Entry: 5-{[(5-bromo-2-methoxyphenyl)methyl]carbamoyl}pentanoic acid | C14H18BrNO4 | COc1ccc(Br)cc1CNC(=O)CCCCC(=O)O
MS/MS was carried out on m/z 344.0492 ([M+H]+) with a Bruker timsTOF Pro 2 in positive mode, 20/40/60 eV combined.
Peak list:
198.976 100 C8H8BrO+
168.965 51 C7H6Br+
90.047 19 C7H6+
89.039 9 C7H5+
92.062 6 C7H8+
326.039 6 C14H17BrNO3+
170.981 5 C7H8Br+
120.057 3 C8H8O+
140.071 3 C7H10NO2+
